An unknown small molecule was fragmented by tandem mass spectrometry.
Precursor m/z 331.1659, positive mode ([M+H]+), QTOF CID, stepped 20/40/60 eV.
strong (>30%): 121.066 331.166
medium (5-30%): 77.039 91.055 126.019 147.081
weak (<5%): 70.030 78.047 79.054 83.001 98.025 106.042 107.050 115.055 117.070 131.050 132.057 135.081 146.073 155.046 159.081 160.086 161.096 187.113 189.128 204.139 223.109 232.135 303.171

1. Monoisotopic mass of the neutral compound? 330.1580
2. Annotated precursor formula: C18H23N2O4+
3. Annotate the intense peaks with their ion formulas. 232.135 C14H18NO2+, 189.128 C13H17O+, 161.096 C11H13O+, 147.081 C10H11O+, 126.019 C5H4NO3+, 121.066 C8H9O+, 91.055 C7H7+, 77.039 C6H5+
4. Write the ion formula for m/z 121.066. C8H9O+
5. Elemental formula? C18H22N2O4
6. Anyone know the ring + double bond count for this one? 9
7. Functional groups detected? amide; methoxy; benzene ring; piperidine
8. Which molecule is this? 1-(3-methoxy-1,2-oxazole-5-carbonyl)-4-[(4-methoxyphenyl)methyl]piperidine
9. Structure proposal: COc1ccc(CC2CCN(C(=O)c3cc(OC)no3)CC2)cc1
